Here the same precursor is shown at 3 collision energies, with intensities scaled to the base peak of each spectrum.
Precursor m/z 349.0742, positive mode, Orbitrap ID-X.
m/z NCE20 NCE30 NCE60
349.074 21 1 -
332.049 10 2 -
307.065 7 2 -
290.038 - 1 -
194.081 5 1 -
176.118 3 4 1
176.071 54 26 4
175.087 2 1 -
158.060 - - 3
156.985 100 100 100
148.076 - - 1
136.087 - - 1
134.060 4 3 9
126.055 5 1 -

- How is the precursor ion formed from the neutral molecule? [M+H]+
- Composition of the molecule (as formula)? C17H14ClFN2O3
- Which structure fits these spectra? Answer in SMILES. Cc1noc(C)c1-c1ccc(CNC(=O)c2c(F)cccc2Cl)o1
